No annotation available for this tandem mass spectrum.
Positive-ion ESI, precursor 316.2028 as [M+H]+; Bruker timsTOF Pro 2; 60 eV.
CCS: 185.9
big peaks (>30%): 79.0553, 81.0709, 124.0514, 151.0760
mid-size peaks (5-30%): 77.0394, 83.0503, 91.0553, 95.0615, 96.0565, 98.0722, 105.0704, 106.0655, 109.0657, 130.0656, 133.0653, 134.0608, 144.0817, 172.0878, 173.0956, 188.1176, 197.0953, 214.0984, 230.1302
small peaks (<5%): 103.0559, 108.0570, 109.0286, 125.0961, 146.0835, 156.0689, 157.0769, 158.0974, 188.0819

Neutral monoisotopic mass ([M+H]+): 316.2028 - 1.0073 = 315.1955 Da
Of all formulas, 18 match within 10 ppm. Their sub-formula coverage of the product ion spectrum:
C16H30NO3P -2.6 ppm, 84%
C18H25N3O2 +2.7 ppm, 100%
C11H22FN9O +7.6 ppm, 92%
Given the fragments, C18H25N3O2 is the most plausible formula (+2.7 ppm; RDBE 8).
Subformula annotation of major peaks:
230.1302 C13H16N3O+, loss of C5H10O
151.0760 C9H11O2+, loss of C9H15N3
134.0608 C8H8NO+, loss of C10H18N2O
124.0514 C5H6N3O+, loss of C13H20O
109.0657 C7H9O+, loss of C11H17N3O
105.0704 C8H9+, loss of C10H17N3O2
96.0565 C4H6N3+, loss of C14H20O2
81.0709 C6H9+, loss of C12H17N3O2
79.0553 C6H7+, loss of C12H19N3O2
Each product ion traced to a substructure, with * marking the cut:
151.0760 *C(=O)c1cc(C(C)C)oc1C
124.0514 *C(=O)Nc1cc(C)n(*)n1
96.0565 *Nc1cc(C)n(*)n1
Taken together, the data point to Cc1oc(C(C)C)cc1C(=O)Nc1cc(C)n(C(C)C2CC2)n1 (C18H25N3O2).
